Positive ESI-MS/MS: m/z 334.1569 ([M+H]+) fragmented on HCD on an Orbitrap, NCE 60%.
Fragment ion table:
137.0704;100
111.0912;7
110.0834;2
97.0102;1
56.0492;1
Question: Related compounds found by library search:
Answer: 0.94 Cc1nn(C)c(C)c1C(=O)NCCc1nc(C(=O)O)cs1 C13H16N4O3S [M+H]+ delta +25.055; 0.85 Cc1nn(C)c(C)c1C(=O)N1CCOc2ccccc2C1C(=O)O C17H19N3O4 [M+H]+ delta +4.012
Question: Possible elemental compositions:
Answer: C9H22ClF2N7O2 (+1.4 ppm), C13H19N9S (+3.6 ppm), C14H24ClF4NO (+4.1 ppm), C17H23N3O2S (-4.4 ppm), C8H25FN7O2PS (-4.8 ppm); 24 CHNOPSFCl formulas within 5 ppm
Question: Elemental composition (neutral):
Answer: C17H23N3O2S
Question: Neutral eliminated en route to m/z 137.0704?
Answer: C10H15NOS
Question: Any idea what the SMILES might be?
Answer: n1c(C)c(C(=O)NCC2(c3ccsc3)CCOCC2)c(C)n1C
